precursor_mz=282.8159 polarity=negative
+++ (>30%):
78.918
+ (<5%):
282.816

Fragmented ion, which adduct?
[M-H]-
Chemical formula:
C6H3Br2ClO
Top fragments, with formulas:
78.918 Br-
Compound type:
Phenols
Best-matching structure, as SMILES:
Oc1c(Cl)cc(Br)cc1Br
Which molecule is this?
2,4-Dibromo-6-chlorophenol
MS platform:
Orbitrap ID-X
Collision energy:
NCE 60%
